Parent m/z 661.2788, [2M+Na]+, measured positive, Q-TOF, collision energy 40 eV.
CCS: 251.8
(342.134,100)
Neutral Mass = 319.1445
Formula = C15H18FN5O2
Smiles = CN1CCCN(C(=O)Cn2ncn(C)c2=O)c2ccc(F)cc21
